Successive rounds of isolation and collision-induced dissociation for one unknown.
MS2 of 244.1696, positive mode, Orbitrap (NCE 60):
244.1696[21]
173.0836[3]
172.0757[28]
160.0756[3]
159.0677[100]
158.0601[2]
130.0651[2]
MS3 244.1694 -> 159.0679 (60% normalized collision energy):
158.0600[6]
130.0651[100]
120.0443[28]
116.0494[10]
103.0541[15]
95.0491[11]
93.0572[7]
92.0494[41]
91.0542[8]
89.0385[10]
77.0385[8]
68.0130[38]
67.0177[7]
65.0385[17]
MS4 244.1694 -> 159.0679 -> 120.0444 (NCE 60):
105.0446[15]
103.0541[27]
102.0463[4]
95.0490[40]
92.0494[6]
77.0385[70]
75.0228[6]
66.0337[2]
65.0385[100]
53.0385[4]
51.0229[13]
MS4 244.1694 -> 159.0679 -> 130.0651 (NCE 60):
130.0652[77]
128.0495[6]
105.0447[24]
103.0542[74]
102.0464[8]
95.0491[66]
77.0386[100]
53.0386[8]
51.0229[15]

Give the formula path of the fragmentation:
C16H22NO+ -(C6H13)-> C10H9NO+ -(C3H3)-> C7H6NO+
C16H22NO+ -(C6H13)-> C10H9NO+ -(CHO)-> C9H8N+
Question: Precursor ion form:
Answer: [M+H]+
Question: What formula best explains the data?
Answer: C16H21NO
Question: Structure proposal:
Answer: CCCCCCCc1cc(=O)c2ccccc2[nH]1
Question: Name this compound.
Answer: 2-heptylquinolin-4(1H)-one
